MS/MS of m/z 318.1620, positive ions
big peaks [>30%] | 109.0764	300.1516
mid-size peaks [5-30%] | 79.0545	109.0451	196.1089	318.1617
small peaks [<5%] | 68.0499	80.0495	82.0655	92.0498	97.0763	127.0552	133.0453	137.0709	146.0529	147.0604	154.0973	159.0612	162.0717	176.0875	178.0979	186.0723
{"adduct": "[M+H]+", "neutral_mass": "317.1540", "formula": "C17H20FN3O2", "precursor_ion": "C17H21FN3O2+", "fragments": "300.1516 C17H19FN3O+; 196.1089 C9H14N3O2+; 109.0764 C6H9N2+; 109.0451 C7H6F+; 97.0763 C5H9N2+; 82.0655 C5H8N+; 79.0545 C6H7+; 68.0499 C4H6N+", "neutral_losses": "H2O (water) to 300.1516", "smiles": "Cc1cc(C)n(CC(=O)N2CC(O)CC2c2ccc(F)cc2)n1", "instrument": "Bruker timsTOF Pro 2", "collision_energy": "20/40/60 eV combined", "ccs": "172.1"}
